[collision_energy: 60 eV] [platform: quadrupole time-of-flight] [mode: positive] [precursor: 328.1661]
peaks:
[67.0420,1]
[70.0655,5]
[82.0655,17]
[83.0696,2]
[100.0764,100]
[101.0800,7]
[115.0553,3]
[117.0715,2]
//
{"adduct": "[M+H]+", "neutral_mass": "327.1583", "precursor_ion": "C18H22N3O3+", "fragments": "100.0764 C5H10NO+; 82.0655 C5H8N+; 70.0655 C4H8N+", "diagnostic_ions": "70.0655 = pyrrolinium (proline/pyrrolidine immonium)", "formula": "C18H21N3O3", "rdbe": "10", "groups": "amide, alcohol, tertiary amine, benzene ring, pyrrolidine", "smiles": "O=C(NC1Cc2ccccc2C1)c1coc(CN2CCC(O)C2)n1"}
